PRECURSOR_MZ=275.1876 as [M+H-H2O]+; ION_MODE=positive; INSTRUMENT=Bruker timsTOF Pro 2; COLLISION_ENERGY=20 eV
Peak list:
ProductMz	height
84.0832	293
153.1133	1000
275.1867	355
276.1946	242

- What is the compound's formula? C15H24N4O2
- Structure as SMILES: O=C(CC1(O)CCCCC1)N1CCCCC1c1nc[nH]n1
